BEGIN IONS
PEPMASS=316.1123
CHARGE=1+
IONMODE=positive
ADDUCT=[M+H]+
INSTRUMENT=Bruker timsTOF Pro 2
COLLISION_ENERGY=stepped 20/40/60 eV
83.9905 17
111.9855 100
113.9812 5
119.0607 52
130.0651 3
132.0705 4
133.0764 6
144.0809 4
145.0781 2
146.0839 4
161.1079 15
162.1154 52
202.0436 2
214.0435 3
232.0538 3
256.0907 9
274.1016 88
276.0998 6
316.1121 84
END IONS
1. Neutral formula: C16H17N3O2S
2. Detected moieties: amide, benzene ring, thiazole
3. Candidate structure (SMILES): C(=O)(c1cscn1)N1CC(C)CN(C(C)=O)c2ccccc21
4. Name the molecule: 1-[3-methyl-5-(1,3-thiazole-4-carbonyl)-2,3,4,5-tetrahydro-1H-1,5-benzodiazepin-1-yl]ethan-1-one
